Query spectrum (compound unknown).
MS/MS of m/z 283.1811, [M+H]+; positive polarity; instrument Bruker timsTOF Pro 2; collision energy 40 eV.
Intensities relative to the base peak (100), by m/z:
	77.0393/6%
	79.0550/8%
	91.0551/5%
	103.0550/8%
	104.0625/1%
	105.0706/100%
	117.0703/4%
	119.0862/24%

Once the [M+H]+ adduct is accounted for, M = 283.1811 - 1.0073 = 282.1738 Da.
Mass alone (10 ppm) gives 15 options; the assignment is C18H22N2O, error +2.2 ppm, RDBE 9.
The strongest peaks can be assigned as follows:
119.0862 C9H11+, loss of C9H12N2O
105.0706 C8H9+, loss of C10H14N2O
103.0550 C8H7+, loss of C10H16N2O
79.0550 C6H7+, loss of C12H16N2O
77.0393 C6H5+, loss of C12H18N2O; phenyl
Compound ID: 1-[2-(2-methylphenyl)ethyl]-3-[(4-methylphenyl)methyl]urea; molecular formula C18H22N2O; SMILES Cc1ccc(CNC(=O)NCCc2ccccc2C)cc1
